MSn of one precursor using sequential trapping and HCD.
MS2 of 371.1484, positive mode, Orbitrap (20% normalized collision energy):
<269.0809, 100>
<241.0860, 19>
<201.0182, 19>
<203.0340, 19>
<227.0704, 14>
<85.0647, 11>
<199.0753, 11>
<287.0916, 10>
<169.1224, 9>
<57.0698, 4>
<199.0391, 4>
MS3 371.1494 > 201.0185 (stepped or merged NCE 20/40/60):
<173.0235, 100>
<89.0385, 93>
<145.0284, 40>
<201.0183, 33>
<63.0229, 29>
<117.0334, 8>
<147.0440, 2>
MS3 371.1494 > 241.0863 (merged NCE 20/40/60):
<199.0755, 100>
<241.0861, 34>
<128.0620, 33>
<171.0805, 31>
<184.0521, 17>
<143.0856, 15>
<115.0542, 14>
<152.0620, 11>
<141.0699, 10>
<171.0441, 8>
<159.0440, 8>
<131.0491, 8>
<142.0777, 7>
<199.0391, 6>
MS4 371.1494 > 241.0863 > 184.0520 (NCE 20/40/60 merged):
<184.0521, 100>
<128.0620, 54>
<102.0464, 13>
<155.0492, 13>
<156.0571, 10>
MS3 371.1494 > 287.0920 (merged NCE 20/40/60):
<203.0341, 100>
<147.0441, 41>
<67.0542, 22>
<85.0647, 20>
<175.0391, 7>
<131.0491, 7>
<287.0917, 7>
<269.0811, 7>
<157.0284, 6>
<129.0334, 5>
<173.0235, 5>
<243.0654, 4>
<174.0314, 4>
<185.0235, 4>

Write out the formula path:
C21H23O6+ -(C10H18O2)-> C11H5O4+
C21H23O6+ -(C6H10O3)-> C15H13O3+ -(C3H5O)-> C12H8O2+
C21H23O6+ -(C5H8O)-> C16H15O5+
1. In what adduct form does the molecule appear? [M+H-H2O]+
2. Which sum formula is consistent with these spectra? C21H24O7
3. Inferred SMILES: CC(C)CC(=O)OC(COc1c2occc2cc2ccc(=O)oc12)C(C)(C)O
4. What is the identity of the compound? Heraclenol 2'-O-isovalerate
